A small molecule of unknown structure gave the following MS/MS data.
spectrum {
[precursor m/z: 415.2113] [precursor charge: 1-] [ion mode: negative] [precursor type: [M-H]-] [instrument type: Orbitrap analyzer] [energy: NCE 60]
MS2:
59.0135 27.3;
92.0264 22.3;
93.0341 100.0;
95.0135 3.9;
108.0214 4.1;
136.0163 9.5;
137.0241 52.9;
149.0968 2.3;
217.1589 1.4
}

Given [M-H]-, one obtains M = 415.2113 + 1.0073 = 416.2186 Da.
Even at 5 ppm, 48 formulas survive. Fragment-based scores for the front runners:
C17H29FN6O5 +0.6 ppm, 100%
C22H31F3O4 +2.7 ppm, 100%
C24H32O6 -3.2 ppm, 100%
C20H28N6O4 +3.3 ppm, 100%
Fragment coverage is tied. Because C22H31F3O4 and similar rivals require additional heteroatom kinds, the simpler C24H32O6 is chosen (-3.2 ppm; RDBE 9).
Taking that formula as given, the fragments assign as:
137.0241 C7H5O3-, loss of C17H26O3
136.0163 C7H4O3-, loss of C17H27O3
108.0214 C6H4O2-, loss of C18H27O4
95.0135 C5H3O2-, loss of C19H28O4
93.0341 C6H5O-, loss of C18H26O5
92.0264 C6H4O-, loss of C18H27O5
59.0135 C2H3O2-, loss of C22H28O4; acetate or sugar cross-ring ion
Everything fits 8-Daucene-2,4,6-triol, O-(4-Hydroxybenzoyl), 2-Ac, C24H32O6, SMILES CC(=O)OC1CC(O)(C(C)C)C2C(OC(=O)c3ccc(O)cc3)CC(C)=CCC12C.
From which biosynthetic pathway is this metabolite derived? Terpenoids > Sesquiterpenoids > Daucane sesquiterpenoids
Predominant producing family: Apiaceae
